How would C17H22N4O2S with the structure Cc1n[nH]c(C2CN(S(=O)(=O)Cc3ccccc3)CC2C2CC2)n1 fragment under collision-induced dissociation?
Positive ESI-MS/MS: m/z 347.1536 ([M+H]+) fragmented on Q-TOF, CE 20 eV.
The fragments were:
m/z (Th),Rel. Int.,annotation
91.054,37.7,C7H7+
164.119,3.0,C9H14N3+
188.106,8.6,
191.130,48.1,C10H15N4+
221.086,32.5,C10H13N4S+
239.097,29.3,C10H15N4OS+
283.193,100.0,
347.155,59.9,C17H23N4O2S+
